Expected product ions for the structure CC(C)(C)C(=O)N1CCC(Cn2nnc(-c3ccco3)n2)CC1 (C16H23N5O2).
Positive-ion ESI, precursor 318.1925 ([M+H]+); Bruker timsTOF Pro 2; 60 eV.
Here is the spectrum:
30-100%	98.098 / 94.066
5-30%	82.066 / 96.082 / 96.045 / 80.050 / 93.058 / 84.081 / 81.058 / 77.040 / 95.014 / 126.093
0-5%	154.124 / 112.077 / 79.055 / 81.034 / 114.092 / 94.030 / 168.139 / 92.051
